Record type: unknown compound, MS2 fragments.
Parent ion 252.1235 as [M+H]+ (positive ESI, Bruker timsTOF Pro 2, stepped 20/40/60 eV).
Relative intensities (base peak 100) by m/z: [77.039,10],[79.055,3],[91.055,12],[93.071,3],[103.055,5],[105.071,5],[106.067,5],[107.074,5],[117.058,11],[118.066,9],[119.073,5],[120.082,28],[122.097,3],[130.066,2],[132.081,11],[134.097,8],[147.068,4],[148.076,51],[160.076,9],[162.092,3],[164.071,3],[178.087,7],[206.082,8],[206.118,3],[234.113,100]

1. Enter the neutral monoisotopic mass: 251.1158
2. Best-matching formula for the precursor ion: C13H18NO4+
3. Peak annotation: 234.113 C13H16NO3+, 148.076 C9H10NO+, 120.082 C8H10N+
4. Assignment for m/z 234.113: C13H16NO3+
5. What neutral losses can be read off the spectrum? H2O (water) to 234.113
6. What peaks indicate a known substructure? 77.039 = phenyl
7. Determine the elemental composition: C13H17NO4
8. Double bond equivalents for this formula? 6
9. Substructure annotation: carboxylic acid, amide, benzene ring
10. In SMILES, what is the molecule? CCOCC(=O)Nc1cc(C(=O)O)c(C)cc1C
